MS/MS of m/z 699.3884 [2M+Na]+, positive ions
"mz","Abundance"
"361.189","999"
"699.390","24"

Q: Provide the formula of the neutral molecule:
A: C21H26N2O2
Q: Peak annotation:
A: 361.189 C21H26N2NaO2+
Q: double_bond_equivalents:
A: 10
Q: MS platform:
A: Bruker timsTOF Pro 2
Q: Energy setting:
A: 20 eV
Q: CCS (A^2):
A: 273.4
